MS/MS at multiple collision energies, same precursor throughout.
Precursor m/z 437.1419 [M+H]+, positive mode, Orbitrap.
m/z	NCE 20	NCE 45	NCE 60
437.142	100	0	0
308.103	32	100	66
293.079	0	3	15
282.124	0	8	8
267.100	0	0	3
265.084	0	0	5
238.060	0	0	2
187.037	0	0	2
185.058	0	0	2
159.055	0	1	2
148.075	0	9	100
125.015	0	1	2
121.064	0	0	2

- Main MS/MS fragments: 308.103 C17H14N3O3+; 293.079 C16H11N3O3+
- State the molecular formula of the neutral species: C23H18F2N4O3
- Annotation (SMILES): COc1ccc(-n2c(C)nc3ccc(NC(=O)Nc4cc(F)ccc4F)cc3c2=O)cc1
